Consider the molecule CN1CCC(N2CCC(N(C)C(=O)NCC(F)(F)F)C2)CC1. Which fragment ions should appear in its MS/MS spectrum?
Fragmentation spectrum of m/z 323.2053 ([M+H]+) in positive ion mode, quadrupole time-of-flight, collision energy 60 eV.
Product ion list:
strong, > 30 %: 98.0975 [C6H12N+]
medium, 5–30 %: 96.0818 [C6H10N+] 70.0665 [C4H8N+] 82.0660 [C5H8N+]
weak, ≤ 5 %: 127.1233 [C7H15N2+] 83.0743 [C5H9N+]
